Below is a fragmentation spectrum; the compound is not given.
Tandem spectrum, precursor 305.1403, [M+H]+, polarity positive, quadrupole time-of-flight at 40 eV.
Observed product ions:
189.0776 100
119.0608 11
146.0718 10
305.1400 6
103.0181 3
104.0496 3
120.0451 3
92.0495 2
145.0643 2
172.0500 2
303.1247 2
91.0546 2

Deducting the [M+H]+ adduct from the precursor gives 305.1403 - 1.0073 = 304.1330 Da.
Of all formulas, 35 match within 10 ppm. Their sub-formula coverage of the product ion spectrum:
C15H17FN4O2 -1.7 ppm, 100%
C18H16N4O +2.0 ppm, 100%
C8H14F2N10O +3.3 ppm, 100%
Tied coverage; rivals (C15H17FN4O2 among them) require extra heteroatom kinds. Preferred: C18H16N4O, +2.0 ppm, RDBE 13.
Interpreting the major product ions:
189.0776 C9H9N4O+, loss of C9H8
146.0718 C8H8N3+, loss of C10H9NO
103.0181 C7H3O+, loss of C11H14N4
Pretty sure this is O=C(NC1CCc2ccccc21)c1ccc(-n2cncn2)cc1 - formula checks out as C18H16N4O.
